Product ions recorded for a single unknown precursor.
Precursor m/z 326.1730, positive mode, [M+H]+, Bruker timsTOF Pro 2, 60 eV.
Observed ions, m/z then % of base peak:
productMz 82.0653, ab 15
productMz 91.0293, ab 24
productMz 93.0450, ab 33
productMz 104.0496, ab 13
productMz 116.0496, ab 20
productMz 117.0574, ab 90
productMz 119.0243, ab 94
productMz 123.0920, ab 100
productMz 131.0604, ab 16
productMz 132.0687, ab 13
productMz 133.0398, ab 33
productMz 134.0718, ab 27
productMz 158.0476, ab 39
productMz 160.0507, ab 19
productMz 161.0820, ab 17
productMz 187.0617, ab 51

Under [M+H]+, neutral M equals 326.1730 - 1.0073 = 325.1657 Da.
Exam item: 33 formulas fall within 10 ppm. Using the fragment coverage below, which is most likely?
C13H20FN7O2 -1.6 ppm, 91%
C16H19N7O +1.9 ppm, 100%
C14H24N5O2P -3.2 ppm, 91%
We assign C16H19N7O, which fits the MS/MS peaks best (+1.9 ppm; RDBE = 11).
With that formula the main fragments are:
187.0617 C9H7N4O+, loss of C7H13N3
161.0820 C8H9N4+, loss of C8H11N3O
160.0507 C8H6N3O+, loss of C8H14N4
134.0718 C7H8N3+, loss of C9H12N4O
133.0398 C7H5N2O+, loss of C9H15N5
123.0920 C7H11N2+, loss of C9H9N5O
119.0243 C6H3N2O+, loss of C10H17N5
93.0450 C5H5N2+, loss of C11H15N5O
91.0293 C5H3N2+, loss of C11H17N5O
Fragment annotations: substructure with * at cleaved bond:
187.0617 *C(=O)Nc1ccc(-n2cccn2)nc1
161.0820 *Nc1ccc(-n2cccn2)nc1
160.0507 *c1ccc(NC(=O)NC(*)C)cn1
123.0920 *C(C)c1cnn(C)c1C
ID: Cc1c(C(C)NC(=O)Nc2ccc(-n3cccn3)nc2)cnn1C  FORMULA: C16H19N7O
Stereochemistry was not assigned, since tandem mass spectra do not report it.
